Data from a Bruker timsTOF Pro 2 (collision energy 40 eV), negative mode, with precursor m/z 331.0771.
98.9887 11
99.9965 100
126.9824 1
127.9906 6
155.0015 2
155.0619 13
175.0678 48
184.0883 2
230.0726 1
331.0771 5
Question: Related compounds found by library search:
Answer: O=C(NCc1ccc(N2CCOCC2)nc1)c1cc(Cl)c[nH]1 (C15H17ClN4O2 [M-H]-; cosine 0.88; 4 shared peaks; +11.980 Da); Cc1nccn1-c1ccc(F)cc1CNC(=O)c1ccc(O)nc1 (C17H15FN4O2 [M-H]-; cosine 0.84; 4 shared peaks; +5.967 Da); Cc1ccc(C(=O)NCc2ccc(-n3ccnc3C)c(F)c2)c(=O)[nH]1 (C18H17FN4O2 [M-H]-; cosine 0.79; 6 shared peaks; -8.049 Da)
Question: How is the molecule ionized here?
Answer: [M-H]-
Question: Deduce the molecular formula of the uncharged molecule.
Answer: C16H14ClFN4O
Question: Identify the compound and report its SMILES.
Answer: c1[nH]c(C(=O)NCc2ccc(-n3ccnc3C)c(F)c2)cc1Cl
